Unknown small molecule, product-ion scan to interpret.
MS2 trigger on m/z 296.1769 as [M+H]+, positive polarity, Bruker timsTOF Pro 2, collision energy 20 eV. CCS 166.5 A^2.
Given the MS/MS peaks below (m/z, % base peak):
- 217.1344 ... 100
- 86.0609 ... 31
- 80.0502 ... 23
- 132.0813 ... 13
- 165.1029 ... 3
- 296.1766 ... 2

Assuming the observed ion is [M+H]+, M is 296.1769 - 1.0073 = 295.1696 Da.
Formula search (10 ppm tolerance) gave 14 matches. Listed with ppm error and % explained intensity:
C15H22FN3O2 +0.1 ppm, 100%
C18H21N3O +3.9 ppm, 100%
C11H18FN9 +9.2 ppm, 100%
Fragment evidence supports C18H21N3O and C11H18FN9 equally; accepted formula C18H21N3O at +3.9 ppm with RDBE 10.
Interpreting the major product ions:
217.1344 C13H17N2O+, loss of C5H5N
165.1029 C9H13N2O+, loss of C9H9N
132.0813 C9H10N+, loss of C9H12N2O
86.0609 C4H8NO+, loss of C14H14N2
80.0502 C5H6N+, loss of C13H16N2O
Pieces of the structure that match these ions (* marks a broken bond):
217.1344 *N1CCOCC1Cc1c[nH]c2ccccc12
165.1029 *C1COCCN1Cc1cc[nH]c1
132.0813 *Cc1c[nH]c2ccccc12
86.0609 *C1COCCN1*
Conclusion: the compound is c1ccc2c(CC3COCCN3Cc3cc[nH]c3)c[nH]c2c1, formula C18H21N3O.
